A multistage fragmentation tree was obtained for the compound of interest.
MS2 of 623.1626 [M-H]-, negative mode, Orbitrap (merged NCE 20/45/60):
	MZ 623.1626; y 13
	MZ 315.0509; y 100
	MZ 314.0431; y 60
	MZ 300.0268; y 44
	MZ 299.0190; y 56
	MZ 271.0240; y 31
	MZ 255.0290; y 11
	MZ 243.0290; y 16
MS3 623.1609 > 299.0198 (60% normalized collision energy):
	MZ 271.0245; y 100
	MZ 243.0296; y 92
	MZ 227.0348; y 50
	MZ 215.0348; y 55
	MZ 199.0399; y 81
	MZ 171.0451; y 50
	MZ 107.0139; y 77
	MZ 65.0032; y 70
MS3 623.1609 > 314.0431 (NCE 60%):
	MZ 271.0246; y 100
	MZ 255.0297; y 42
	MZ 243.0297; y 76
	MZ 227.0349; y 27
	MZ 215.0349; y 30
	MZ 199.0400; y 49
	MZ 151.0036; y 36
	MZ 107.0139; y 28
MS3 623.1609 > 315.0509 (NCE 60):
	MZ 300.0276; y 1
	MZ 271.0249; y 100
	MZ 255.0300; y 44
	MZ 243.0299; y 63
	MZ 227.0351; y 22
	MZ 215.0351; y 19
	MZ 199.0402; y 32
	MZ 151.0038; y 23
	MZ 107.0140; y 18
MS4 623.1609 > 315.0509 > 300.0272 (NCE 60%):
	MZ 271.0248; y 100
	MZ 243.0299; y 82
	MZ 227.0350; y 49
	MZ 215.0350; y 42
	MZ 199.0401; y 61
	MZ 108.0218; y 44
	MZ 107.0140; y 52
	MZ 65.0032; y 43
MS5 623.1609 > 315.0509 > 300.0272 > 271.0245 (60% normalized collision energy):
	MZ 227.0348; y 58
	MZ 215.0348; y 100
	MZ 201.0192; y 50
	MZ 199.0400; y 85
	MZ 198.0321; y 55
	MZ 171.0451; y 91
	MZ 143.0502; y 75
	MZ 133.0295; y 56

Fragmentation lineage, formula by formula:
C28H31O16- -(C13H24O9)-> C15H7O7-
C28H31O16- -(C12H21O9)-> C16H10O7-
C28H31O16- -(C12H20O9)-> C16H11O7- -(CH3)-> C15H8O7- -(CHO)-> C14H7O6-
What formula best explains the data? C28H32O16
Structure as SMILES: COc1cc(-c2oc3cc(O)cc(O)c3c(=O)c2OC2OC(COC3OC(C)C(O)C(O)C3O)C(O)C(O)C2O)ccc1O
